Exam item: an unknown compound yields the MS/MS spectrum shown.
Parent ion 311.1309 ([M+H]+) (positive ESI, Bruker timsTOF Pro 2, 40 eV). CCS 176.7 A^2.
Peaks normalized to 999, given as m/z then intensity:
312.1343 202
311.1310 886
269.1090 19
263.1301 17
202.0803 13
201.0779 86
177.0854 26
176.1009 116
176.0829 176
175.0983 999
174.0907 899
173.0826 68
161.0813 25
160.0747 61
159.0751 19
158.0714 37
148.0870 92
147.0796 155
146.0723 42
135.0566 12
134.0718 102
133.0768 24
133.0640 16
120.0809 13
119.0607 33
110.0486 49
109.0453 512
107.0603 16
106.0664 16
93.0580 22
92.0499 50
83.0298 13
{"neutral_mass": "310.1230", "precursor_ion": "C17H16FN4O+", "fragments": "201.0779 C10H9N4O+; 175.0983 C9H11N4+; 173.0826 C9H9N4+; 158.0714 C9H8N3+; 109.0453 C7H6F+; 92.0499 C6H6N+", "diagnostic_ions": "109.0453 = fluorobenzyl", "formula": "C17H15FN4O", "rdbe": "12", "groups": "amide, benzene ring, aryl fluoride", "smiles": "Cn1cnnc1-c1cccc(NC(=O)Cc2ccccc2F)c1", "name": "2-(2-fluorophenyl)-N-[3-(4-methyl-4H-1,2,4-triazol-3-yl)phenyl]acetamide"}
